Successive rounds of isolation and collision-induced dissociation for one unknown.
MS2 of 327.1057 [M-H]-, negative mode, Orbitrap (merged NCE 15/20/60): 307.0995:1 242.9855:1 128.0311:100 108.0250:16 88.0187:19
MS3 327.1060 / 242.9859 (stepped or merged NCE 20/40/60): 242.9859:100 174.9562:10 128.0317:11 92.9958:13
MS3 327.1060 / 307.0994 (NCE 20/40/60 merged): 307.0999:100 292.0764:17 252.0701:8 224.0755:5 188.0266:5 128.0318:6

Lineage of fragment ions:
C17H13F2N4O-, minus FH gives C17H12FN4O-
1. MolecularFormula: C17H14F2N4O
2. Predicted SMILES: Cn1ncc(NC(=O)Nc2ccc(F)cc2F)c1-c1ccccc1
